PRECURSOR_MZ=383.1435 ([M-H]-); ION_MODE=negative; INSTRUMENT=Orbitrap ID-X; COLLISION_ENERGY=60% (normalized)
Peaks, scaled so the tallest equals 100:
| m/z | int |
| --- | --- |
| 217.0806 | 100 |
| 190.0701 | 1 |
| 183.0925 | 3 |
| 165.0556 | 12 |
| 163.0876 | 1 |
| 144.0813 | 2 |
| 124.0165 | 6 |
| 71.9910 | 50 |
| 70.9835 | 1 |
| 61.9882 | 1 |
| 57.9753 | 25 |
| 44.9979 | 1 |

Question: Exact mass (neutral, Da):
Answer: 384.1508
Question: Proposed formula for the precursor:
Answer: C21H23N2O3S-
Question: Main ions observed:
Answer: 217.0806 C12H13N2S-, 165.0556 C9H9O3-
Question: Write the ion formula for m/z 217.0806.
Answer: C12H13N2S-
Question: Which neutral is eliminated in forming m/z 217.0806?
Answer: C9H10O3
Question: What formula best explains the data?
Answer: C21H24N2O3S
Question: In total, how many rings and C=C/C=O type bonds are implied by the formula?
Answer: 11
Question: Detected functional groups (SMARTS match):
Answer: carboxylic acid; amide; benzene ring; thiazole
Question: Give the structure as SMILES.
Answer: CC(C)c1ccc(-c2csc(NC(=O)C3C4CCC(C4)C3C(=O)O)n2)cc1
